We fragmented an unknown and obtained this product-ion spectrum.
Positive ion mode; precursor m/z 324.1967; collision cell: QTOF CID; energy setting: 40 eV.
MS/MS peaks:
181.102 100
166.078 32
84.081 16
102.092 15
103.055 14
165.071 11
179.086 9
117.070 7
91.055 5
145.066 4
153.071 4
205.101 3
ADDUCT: [M+H]+
NEUTRAL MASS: 323.1885
FRAGMENTS: 181.102 C14H13+, 102.092 C5H12NO+, 84.081 C5H10N+
FORMULA: C21H25NO2
RDBE: 10
SMILES: O=C(CC(Cc1ccccc1)c1ccccc1)N1CCC(O)CC1
NAME: 1-(4-hydroxypiperidin-1-yl)-3,4-diphenylbutan-1-one
